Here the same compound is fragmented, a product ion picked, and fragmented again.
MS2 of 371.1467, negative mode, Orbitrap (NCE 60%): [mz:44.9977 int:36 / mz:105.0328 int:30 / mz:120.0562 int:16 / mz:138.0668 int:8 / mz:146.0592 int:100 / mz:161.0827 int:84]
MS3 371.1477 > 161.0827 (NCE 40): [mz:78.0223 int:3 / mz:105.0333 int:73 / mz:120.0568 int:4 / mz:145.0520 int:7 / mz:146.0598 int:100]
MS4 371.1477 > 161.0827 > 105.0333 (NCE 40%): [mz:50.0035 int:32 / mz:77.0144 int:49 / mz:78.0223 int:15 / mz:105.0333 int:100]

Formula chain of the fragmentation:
C17H19N6O4- -(C9H10N2O4)-> C8H9N4-
{"adduct": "[M+HCOO]-", "formula": "C16H18N6O2", "smiles": "COc1ncccc1CNC(=O)Nc1cnc2c(c1)c(C)nn2C"}
